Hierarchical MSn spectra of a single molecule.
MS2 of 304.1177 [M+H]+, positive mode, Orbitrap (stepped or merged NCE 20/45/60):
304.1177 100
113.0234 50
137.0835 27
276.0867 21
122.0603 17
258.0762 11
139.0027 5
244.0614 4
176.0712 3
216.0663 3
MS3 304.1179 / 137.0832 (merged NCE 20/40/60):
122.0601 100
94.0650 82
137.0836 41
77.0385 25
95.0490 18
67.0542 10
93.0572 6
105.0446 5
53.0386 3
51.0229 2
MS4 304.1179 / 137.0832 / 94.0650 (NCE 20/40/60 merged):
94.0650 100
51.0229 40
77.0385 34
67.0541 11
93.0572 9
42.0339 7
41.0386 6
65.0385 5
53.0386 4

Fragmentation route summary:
C16H18NO5+, minus C8H7O4 gives C8H11NO+, minus C2H3O gives C6H8N+
{"formula": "C16H17NO5", "smiles": "CCOc1coc(C(=O)Nc2cc(C)ccc2OC)cc1=O"}
